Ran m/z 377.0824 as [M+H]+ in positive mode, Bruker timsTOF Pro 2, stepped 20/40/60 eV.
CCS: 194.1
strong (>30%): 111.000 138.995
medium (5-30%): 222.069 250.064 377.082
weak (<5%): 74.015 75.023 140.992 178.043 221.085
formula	C19H18Cl2N2O2
smiles	O=C(Nc1ccc(Cl)cc1)C1CCN(C(=O)c2ccc(Cl)cc2)CC1
name	1-(4-chlorobenzoyl)-N-(4-chlorophenyl)piperidine-4-carboxamide
